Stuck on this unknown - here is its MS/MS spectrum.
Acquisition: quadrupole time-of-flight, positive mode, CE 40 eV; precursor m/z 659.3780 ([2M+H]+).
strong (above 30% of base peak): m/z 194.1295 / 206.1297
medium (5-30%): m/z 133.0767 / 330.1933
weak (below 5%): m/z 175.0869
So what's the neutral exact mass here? 329.1852
Elemental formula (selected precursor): C34H47N10O4+
Which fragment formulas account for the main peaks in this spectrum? 330.1933 C17H24N5O2+, 206.1297 C11H16N3O+, 194.1295 C10H16N3O+, 133.0767 C8H9N2+
What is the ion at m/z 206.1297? C11H16N3O+
What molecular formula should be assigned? C17H23N5O2
Total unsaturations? 9
Substructures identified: amide, lactam, pyrazole
Tentative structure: Cc1cc[nH]c1C(=O)NCC1CCC(=O)N(C)C1c1cnn(C)c1
